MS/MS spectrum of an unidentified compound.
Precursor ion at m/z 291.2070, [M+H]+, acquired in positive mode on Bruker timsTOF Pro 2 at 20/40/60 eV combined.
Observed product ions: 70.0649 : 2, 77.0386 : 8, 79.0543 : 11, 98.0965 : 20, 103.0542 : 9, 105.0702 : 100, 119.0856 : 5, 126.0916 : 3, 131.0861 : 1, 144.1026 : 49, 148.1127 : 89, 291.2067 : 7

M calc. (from [M+H]+): 291.2070 - 1.0073 = 290.1997 Da
8 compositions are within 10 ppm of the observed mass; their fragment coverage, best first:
C17H26N2O2 +1.0 ppm, 100%
C14H27FN2O3 -2.9 ppm, 25%
C10H23FN8O +6.3 ppm, 12%
C10H26N8S -1.3 ppm, 11%
Top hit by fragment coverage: C17H26N2O2 [+1.0 ppm, RDBE 6]
Diagnostic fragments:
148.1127 C10H14N+, loss of C7H13NO2
144.1026 C7H14NO2+, loss of C10H13N
105.0702 C8H9+, loss of C9H18N2O2
103.0542 C8H7+, loss of C9H20N2O2
98.0965 C6H12N+, loss of C11H15NO2
79.0543 C6H7+, loss of C11H20N2O2
77.0386 C6H5+, loss of C11H22N2O2; phenyl
Possible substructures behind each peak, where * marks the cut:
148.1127 *CCN(*)CCc1ccccc1
105.0702 *CCc1ccccc1
103.0542 *CCc1ccccc1
98.0965 *C1(C)CCCNC1
Identified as c1ccccc1CCN(CCO)C(=O)C1(C)CCCNC1 (molecular formula C17H26N2O2).
